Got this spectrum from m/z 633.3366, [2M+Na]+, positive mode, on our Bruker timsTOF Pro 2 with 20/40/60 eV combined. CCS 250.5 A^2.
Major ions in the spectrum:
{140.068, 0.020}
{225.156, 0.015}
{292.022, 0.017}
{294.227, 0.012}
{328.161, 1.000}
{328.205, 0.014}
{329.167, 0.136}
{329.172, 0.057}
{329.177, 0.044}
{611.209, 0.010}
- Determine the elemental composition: C16H23N3O3
- Report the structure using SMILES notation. CCCn1cc(NC(=O)C2CCCN(C(C)=O)C2)ccc1=O
